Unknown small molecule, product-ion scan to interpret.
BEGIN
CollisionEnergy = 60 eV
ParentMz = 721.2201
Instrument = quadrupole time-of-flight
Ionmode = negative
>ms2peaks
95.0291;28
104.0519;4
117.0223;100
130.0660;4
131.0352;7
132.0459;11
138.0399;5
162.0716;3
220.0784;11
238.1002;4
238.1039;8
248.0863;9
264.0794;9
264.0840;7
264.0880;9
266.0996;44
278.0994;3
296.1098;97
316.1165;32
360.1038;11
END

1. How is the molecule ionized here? [2M-H]-
2. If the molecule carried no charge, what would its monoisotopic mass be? 361.1126
3. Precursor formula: C38H33F4N2O8-
4. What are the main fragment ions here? 296.1098 C18H15FNO2-; 117.0223 C7H3NO-; 95.0291 C6H4F-
5. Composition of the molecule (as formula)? C19H17F2NO4
6. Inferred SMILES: O=C(O)c1ccc(C(=O)NCC2CCOC2c2ccc(F)cc2)c(F)c1
7. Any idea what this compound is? rac-3-fluoro-4-({[(2R,3S)-2-(4-fluorophenyl)oxolan-3-yl]methyl}carbamoyl)benzoic acid
